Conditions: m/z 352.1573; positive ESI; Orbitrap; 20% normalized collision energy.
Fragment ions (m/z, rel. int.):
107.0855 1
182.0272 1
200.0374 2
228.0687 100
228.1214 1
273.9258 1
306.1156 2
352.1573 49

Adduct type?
[M+H]+
Q: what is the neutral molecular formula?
C18H25NO4S
Fragment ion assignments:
228.0687 C10H14NO3S+
What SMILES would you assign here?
CCOC(=O)c1c(NC(=O)CCC2CCCC2)sc(C(C)=O)c1C
